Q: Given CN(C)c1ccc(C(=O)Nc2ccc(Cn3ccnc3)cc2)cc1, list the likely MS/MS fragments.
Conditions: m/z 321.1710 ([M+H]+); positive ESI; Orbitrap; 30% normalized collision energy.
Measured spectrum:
104.0491   6 | 106.0646   5 | 117.0569   3 | 130.0648   6 | 134.0595   11 | 146.0960   100 | 158.0960   11 | 176.1067   7 | 186.0547   5 | 186.0910   12 | 222.1142   4 | 251.1182   3
